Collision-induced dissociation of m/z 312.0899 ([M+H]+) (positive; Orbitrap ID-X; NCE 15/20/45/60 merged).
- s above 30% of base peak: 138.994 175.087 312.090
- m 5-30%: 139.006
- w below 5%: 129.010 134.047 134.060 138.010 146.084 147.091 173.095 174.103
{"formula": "C17H14ClN3O", "smiles": "Cc1nc2ccc(NC(=O)c3ccc(Cl)cc3)cc2nc1C"}
